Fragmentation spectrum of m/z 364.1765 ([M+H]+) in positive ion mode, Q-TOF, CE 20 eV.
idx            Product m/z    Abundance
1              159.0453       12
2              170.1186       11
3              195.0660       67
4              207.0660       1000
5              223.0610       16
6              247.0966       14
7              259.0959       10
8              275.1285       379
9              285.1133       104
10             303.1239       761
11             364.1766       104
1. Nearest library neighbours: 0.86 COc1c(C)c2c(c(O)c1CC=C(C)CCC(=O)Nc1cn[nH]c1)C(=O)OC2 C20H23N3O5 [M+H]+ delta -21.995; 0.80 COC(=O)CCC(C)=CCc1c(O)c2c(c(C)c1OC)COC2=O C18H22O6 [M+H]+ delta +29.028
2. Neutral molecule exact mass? 363.1682
3. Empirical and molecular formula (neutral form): C19H25NO6
4. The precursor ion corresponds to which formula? C19H26NO6+
5. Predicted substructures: lactone, amide, phenol, methoxy, benzene ring
6. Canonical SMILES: C(CC(C)=CCc1c(O)c2c(c(C)c1OC)COC2=O)C(=O)NOCC
7. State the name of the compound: N-ethoxy-6-(4-hydroxy-6-methoxy-7-methyl-3-oxo-1,3-dihydro-2-benzofuran-5-yl)-4-methylhex-4-enamide
